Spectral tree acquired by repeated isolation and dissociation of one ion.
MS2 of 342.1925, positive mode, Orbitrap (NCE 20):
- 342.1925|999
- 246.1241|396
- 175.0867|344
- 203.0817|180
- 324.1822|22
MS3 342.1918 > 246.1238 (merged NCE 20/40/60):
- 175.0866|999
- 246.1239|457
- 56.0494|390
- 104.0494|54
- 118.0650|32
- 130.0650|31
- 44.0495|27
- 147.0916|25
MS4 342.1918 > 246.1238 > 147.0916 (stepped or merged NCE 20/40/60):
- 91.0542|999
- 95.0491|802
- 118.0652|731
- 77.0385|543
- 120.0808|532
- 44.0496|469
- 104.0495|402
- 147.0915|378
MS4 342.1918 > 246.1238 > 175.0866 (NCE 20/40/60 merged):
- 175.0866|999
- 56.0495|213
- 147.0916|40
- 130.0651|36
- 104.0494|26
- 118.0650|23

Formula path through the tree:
C18H24N5O2+ -(C5H8N2)-> C13H16N3O2+ -(C4H5NO2)-> C9H11N2+
C18H24N5O2+ -(C5H8N2)-> C13H16N3O2+ -(C3H5NO)-> C10H11N2O+
Which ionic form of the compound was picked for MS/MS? [M+H]+. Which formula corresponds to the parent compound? C18H23N5O2. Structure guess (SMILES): Cc1cc(C)n(CCNC(=O)CN2CCN(c3ccccc3)C2=O)n1.
